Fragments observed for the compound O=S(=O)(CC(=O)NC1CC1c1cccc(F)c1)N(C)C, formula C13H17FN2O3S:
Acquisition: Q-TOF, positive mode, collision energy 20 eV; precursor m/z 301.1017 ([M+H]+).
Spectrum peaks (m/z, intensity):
135.0609, 0.34 <C9H8F+>; 150.0225, 0.09 <C4H8NO3S+>; 152.0875, 1.00 <C9H11FN+>; 164.0874, 0.14 <C10H11FN+>; 256.0439, 0.08 <C11H11FNO3S+>; 301.1023, 0.26 <C13H18FN2O3S+>
CCS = 165.1
